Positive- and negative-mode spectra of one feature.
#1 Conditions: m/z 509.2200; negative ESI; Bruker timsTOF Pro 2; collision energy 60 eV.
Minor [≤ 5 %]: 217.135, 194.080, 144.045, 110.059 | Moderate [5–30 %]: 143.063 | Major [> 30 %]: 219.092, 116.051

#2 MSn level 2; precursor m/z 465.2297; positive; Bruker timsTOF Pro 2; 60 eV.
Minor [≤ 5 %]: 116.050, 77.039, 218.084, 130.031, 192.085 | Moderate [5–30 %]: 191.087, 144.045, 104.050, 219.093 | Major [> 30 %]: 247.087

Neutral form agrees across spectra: 464.2218 from 509.2200 as [M+HCOO]-, 464.2224 from 465.2297 as [M+H]+.
FORMULA	C29H28N4O2
FRAGMENTS	from the [M+HCOO]- precursor, 219.092 C15H11N2-, 143.063 C9H7N2-, 116.051 C8H6N-
SMILES	O=C(NCc1ccccc1)C1CCN(C(=O)c2cn(-c3ccccc3)nc2-c2ccccc2)CC1
NAME	N-benzyl-1-(1,3-diphenyl-1H-pyrazole-4-carbonyl)piperidine-4-carboxamide
